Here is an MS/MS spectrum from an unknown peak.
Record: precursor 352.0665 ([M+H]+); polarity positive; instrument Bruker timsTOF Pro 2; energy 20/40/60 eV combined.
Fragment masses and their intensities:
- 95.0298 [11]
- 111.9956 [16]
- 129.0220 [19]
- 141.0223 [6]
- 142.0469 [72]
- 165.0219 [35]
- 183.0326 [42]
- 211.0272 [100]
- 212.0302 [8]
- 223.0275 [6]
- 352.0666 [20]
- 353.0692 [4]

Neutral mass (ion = [M+H]+): 352.0665 - 1.0073 = 351.0592 Da.
Taking C16H12ClF2N3O2 from the 112 candidates at 10 ppm (+1.7 ppm error, RDBE 11).
Reading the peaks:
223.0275 C10H8ClN2O2+, loss of C6H5F2N
211.0272 C9H8ClN2O2+, loss of C7H5F2N
165.0219 C8H6ClN2+, loss of C8H7F2NO2
142.0469 C7H6F2N+, loss of C9H7ClN2O2
Substructure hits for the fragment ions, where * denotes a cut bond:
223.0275 *CC(CC(*)=O)C(=O)Nc1ccc(Cl)cn1
211.0272 *C(=O)CC(*)C(=O)Nc1ccc(Cl)cn1
142.0469 *CN(*)c1ccc(F)cc1F
Result: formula C16H12ClF2N3O2, SMILES c1(F)ccc(N2CC(C(=O)Nc3ccc(Cl)cn3)CC2=O)c(F)c1
